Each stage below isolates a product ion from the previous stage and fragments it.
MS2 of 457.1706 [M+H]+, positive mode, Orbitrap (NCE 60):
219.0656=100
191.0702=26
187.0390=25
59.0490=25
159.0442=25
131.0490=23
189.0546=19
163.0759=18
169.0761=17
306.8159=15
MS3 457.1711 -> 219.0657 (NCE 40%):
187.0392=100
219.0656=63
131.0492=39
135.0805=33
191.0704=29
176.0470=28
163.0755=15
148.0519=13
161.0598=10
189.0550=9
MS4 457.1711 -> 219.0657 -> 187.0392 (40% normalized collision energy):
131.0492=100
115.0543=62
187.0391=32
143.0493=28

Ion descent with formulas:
C21H29O11+ -(C9H18O7)-> C12H11O4+ -(CH4O)-> C11H7O3+
1. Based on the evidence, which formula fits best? C21H28O11
2. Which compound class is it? Lipids and lipid-like molecules > Fatty Acyls > Fatty acyl glycosides
3. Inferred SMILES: COc1cc2oc(=O)ccc2cc1C(OC1OC(CO)C(O)C(O)C1O)C(O)C(C)(C)O
